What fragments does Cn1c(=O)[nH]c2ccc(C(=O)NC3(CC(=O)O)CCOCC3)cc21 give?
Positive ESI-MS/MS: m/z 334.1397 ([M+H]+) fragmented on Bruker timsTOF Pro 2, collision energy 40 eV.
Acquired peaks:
**high** 147.056 175.051
**mid** 119.061 149.071
**low** 92.049
CCS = 178.8
